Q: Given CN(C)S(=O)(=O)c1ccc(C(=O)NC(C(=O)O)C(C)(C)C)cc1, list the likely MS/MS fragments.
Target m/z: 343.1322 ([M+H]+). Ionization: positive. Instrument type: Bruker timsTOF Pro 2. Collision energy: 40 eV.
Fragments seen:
86.0966 [3%](C5H12N+) 92.0168 [6%](C2H6NOS+) 105.0337 [3%](C7H5O+) 120.0813 [5%] 148.0762 [100%] 212.0381 [73%](C9H10NO3S+)
